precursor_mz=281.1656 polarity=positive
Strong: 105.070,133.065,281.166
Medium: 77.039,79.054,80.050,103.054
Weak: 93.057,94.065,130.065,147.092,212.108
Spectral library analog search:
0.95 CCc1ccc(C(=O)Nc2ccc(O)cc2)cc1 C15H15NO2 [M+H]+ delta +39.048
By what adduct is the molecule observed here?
[M+H]+
MONOISOTOPIC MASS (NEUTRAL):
280.1576
From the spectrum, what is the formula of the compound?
C18H20N2O
Identify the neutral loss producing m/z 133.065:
C9H12N2
Deduced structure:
Cc1ccc(C)c(C(=O)N2CCCC2c2ccncc2)c1
MS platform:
Bruker timsTOF Pro 2
CE:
stepped 20/40/60 eV
Collision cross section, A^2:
173.9
